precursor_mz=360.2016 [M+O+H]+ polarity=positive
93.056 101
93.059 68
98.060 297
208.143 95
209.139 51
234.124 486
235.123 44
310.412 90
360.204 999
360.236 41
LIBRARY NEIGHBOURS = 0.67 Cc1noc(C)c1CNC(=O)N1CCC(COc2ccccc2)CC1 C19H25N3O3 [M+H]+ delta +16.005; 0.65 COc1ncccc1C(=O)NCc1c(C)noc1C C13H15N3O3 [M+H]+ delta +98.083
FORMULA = C18H25N5O2
FRAGMENTS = 234.124 C12H16N3O2+, 208.143 C11H18N3O+, 98.060 C5H8NO+
SMILES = Cc1noc(C)c1CNC(=O)NC1CCN(Cc2ccccn2)CC1
NAME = 3-[(3,5-dimethyl-1,2-oxazol-4-yl)methyl]-1-{1-[(pyridin-2-yl)methyl]piperidin-4-yl}urea
INSTRUMENT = Bruker timsTOF Pro 2
COLLISION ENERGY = 20 eV
CCS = 192.7
